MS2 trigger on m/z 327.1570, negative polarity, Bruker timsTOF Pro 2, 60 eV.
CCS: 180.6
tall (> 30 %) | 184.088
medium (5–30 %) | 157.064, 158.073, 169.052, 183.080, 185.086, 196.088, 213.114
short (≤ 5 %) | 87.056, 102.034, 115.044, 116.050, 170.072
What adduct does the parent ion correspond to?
[M-H]-
Exact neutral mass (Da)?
328.1648
Give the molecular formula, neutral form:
C16H20N6O2
Rings/DBs:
10
Assigned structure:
CC(NC(N)=O)C(=O)N1CCCC1c1nc(-c2ccccc2)n[nH]1
